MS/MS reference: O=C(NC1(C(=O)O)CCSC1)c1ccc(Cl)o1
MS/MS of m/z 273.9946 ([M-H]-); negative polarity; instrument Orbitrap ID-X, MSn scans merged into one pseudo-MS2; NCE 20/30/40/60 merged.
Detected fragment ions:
    41.9983 : 2 CNO-
    63.9953 : 21
    65.0031 : 100 C4HO-
    80.0504 : 2
    100.9798 : 7 C4H2ClO-
    105.0344 : 3
    148.0401 : 14 C8H6NO2-
    184.0167 : 41 C8H7ClNO2-
    273.9947 : 2 C10H9ClNO4S-
